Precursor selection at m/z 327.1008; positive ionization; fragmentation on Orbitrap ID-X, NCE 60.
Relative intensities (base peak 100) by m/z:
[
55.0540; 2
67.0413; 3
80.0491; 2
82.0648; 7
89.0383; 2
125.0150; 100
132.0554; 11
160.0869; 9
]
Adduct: [M+H]+
Formula: C17H15ClN4O
Groups: amide; benzene ring; imidazole; aryl chloride
Smiles: O=C(NCc1ccc(Cl)cc1)c1ccc2nc(C3CC3)cn2n1
Name: N-[(4-chlorophenyl)methyl]-2-cyclopropylimidazo[1,2-b]pyridazine-6-carboxamide
